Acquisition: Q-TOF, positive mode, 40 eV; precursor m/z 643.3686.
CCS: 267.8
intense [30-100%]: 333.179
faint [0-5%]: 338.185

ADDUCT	[2M+Na]+
FORMULA	C16H26N2O4
